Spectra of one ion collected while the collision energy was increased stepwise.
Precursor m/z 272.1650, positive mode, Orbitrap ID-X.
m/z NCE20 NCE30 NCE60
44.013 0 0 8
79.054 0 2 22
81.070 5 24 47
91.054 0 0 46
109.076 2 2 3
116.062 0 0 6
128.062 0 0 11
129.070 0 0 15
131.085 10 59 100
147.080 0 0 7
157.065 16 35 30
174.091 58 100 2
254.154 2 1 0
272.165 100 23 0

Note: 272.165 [C17H22NO2+] is the top peak at low CE, replaced by 131.085 [C10H11+] once the energy is high.
1. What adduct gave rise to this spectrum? [M+H]+
2. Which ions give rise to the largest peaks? 174.091 C11H12NO+, 157.065 C11H9O+, 131.085 C10H11+, 129.070 C10H9+, 128.062 C10H8+, 91.054 C7H7+, 81.070 C6H9+, 79.054 C6H7+
3. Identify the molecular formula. C17H21NO2
4. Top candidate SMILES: O=C(NC1CCC(O)CC1)c1ccc2c(c1)CCC=C2
